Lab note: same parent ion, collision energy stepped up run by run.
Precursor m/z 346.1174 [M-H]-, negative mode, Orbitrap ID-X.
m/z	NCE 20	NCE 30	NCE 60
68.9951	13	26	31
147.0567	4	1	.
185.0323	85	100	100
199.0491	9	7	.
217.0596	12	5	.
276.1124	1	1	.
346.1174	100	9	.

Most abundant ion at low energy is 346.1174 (C18H15F3N3O-); at high energy it is 185.0323 (C8H4F3N2-).
fragments	185.0323 C8H4F3N2-, 68.9951 CF3-
formula	C18H16F3N3O
smiles	Cc1cc(C)cc(NC(=O)Cn2c(C(F)(F)F)nc3ccccc32)c1
